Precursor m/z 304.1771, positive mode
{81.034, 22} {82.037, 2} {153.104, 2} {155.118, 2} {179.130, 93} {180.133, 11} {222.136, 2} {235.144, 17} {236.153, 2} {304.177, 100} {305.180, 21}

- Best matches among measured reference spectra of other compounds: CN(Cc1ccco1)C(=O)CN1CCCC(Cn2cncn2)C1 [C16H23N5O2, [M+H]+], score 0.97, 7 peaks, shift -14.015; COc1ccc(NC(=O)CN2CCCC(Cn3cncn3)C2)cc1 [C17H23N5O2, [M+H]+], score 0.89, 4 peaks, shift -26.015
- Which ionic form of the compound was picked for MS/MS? [M+H]+
- So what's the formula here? C15H21N5O2
- Peak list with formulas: 235.144 C13H19N2O2+, 179.130 C9H15N4+, 81.034 C5H5O+
- Unsaturation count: 8
- Structure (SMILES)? O=C(CN1CCCC(Cn2cncn2)C1)NCc1ccco1
- Instrument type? Bruker timsTOF Pro 2
- CE: 20 eV
- Collision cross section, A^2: 173.1
